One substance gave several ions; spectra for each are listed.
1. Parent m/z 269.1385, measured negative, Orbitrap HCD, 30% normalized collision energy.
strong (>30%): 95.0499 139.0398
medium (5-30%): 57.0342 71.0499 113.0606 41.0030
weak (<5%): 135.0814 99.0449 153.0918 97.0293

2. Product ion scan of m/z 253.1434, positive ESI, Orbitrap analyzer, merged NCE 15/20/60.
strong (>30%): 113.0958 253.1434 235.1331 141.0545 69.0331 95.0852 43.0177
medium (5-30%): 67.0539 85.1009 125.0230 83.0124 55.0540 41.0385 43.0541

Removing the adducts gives 270.1458 from 269.1385 as [M-H]-; 270.1467 from 253.1434 as [M+H-H2O]+.
Question: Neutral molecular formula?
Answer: C14H22O5
Question: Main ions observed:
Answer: from the [M+H-H2O]+ precursor, 235.1331 C14H19O3+, 141.0545 C7H9O3+, 113.0958 C7H13O+, 95.0852 C7H11+, 69.0331 C4H5O+
Question: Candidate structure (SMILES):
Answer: C(c1cc(O)c(C)c(=O)o1)C(O)C(C)C(O)C(C)C
